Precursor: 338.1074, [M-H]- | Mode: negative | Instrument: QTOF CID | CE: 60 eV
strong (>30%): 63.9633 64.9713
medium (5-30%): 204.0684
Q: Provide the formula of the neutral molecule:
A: C16H21NO5S
Q: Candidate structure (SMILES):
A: c1c(S(=O)(=O)N2CCOC(C)(C3CC3)C2)ccc(C)c1C(=O)O
